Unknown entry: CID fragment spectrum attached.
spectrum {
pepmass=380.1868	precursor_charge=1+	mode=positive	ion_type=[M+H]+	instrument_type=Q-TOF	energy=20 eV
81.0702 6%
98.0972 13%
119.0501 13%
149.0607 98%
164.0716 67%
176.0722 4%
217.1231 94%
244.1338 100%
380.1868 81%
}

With [M+H]+ as the ion type, we get M = 380.1868 - 1.0073 = 379.1795.
10 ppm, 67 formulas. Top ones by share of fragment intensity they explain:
C20H26FNO5 +0.1 ppm, 100%
C16H25N7O2S +1.3 ppm, 100%
C23H25NO4 +3.1 ppm, 100%
C21H22FN5O -3.5 ppm, 100%
Rather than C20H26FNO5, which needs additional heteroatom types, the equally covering C23H25NO4 is selected (+3.1 ppm, RDBE 12).
Main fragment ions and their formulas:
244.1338 C15H18NO2+, loss of C8H8O2
217.1231 C14H17O2+, loss of C9H9NO2
176.0722 C10H10NO2+, loss of C13H16O2
164.0716 C9H10NO2+, loss of C14H16O2
149.0607 C9H9O2+, loss of C14H17NO2
119.0501 C8H7O+, loss of C15H19NO3
98.0972 C6H12N+, loss of C17H14O4
81.0702 C6H9+, loss of C17H17NO4
Cleavage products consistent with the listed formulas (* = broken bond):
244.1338 *C1(CNC(=O)C2Cc3ccccc3O2)CCCC1
217.1231 *CC1(c2ccc3c(c2)OCCO3)CCCC1
176.0722 *CNC(=O)C1Cc2ccccc2O1
164.0716 *NC(=O)C1Cc2ccccc2O1
Pretty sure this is O=C(NCC1(c2ccc3c(c2)OCCO3)CCCC1)C1Cc2ccccc2O1 - formula checks out as C23H25NO4.
